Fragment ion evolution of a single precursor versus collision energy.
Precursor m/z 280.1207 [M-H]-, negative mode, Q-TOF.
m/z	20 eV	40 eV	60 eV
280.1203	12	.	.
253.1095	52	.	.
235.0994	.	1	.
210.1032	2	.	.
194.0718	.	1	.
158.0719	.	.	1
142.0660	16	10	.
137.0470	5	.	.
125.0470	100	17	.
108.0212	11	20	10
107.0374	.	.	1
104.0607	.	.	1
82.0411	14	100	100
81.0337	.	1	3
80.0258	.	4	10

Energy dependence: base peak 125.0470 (C4H5N4O-) at low CE -> 82.0411 (C3H4N3-) at high CE.
Question: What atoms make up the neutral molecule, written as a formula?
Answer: C15H15N5O
Question: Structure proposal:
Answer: C(C(=O)N1CC(C#N)C(c2ccccc2)C1)c1nc[nH]n1
